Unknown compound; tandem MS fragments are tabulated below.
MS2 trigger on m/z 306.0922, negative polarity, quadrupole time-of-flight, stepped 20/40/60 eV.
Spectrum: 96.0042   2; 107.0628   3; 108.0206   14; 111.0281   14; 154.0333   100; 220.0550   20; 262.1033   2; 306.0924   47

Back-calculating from [M-H]-, 306.0922 + 1.0073 yields a neutral mass of 307.0995 Da.
Formula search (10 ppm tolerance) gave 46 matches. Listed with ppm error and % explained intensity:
C14H17N3O3S +1.3 ppm, 100%
C9H12F3N7O2 -3.2 ppm, 100%
C8H18N7O2PS +4.7 ppm, 100%
C11H15F2N3O5 +4.9 ppm, 100%
C12H14FN7S -6.7 ppm, 99%
Tie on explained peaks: C14H17N3O3S vs C9H12F3N7O2. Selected C14H17N3O3S at +1.3 ppm, RDBE 8.
Interpretation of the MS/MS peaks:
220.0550 C10H10N3OS-, loss of C4H6O2
154.0333 C7H8NOS-, loss of C7H8N2O2
111.0281 C6H7S-, loss of C8H9N3O3
108.0206 C4H2N3O-, loss of C10H14O2S
107.0628 C6H7N2-, loss of C8H9NO3S
So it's Cc1cc(C(=O)Nc2ccn(C(C)(C)C(=O)O)n2)sc1C, which fits C14H17N3O3S.
